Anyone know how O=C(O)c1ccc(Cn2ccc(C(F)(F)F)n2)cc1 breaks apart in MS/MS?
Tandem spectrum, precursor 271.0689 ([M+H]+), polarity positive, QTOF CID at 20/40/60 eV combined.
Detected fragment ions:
> 30 %	135.0446 [C8H7O2+], 107.0495 [C7H7O+]
5–30 %	77.0390 [C6H5+]
≤ 5 %	79.0549
